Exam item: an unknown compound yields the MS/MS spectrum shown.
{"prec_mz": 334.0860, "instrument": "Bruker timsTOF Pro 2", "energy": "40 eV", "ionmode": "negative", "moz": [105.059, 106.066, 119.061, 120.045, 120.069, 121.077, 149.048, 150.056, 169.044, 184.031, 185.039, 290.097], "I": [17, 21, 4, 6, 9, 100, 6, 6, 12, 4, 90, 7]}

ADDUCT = [M-H]-
NEUTRAL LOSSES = CO2 (carbon dioxide) to 290.097
FORMULA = C15H17N3O4S
NAME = 4-{N-methyl-5H,6H,7H,8H-imidazo[1,2-a]pyridine-3-sulfonamido}benzoic acid
SMILES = CN(c1ccc(C(=O)O)cc1)S(=O)(=O)c1cnc2n1CCCC2
